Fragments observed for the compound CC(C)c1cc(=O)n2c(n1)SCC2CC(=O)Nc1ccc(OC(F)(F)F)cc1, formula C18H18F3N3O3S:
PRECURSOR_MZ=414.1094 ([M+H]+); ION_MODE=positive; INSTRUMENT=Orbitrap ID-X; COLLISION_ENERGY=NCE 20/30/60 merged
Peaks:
pico m/z 130.065, int. 8
pico m/z 131.073, int. 6
pico m/z 150.091, int. 19
pico m/z 154.032, int. 7
pico m/z 171.059, int. 17
pico m/z 188.032, int. 11
pico m/z 195.059, int. 3
pico m/z 209.075, int. 27
pico m/z 216.063, int. 35
pico m/z 237.069, int. 93
pico m/z 244.058, int. 97
pico m/z 414.109, int. 100
